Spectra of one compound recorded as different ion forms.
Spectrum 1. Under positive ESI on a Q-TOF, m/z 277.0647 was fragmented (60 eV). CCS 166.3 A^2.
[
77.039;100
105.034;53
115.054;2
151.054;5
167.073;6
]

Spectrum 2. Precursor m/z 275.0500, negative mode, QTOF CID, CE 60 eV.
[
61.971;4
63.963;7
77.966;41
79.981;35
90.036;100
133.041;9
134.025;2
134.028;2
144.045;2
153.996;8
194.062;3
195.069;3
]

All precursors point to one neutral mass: 276.0574 from 277.0647 as [M+H]+; 276.0573 from 275.0500 as [M-H]-.
{"formula": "C13H12N2O3S", "fragments": "from the [M-H]- precursor, 153.996 C6H4NO2S-; 90.036 C6H4N-; 79.981 H2NO2S-; 77.966 NO2S-; 63.963 O2S-", "smiles": "O=S(N)(=O)c1cccc(NC(=O)c2ccccc2)c1", "name": "N-(3-sulfamoylphenyl)benzamide"}
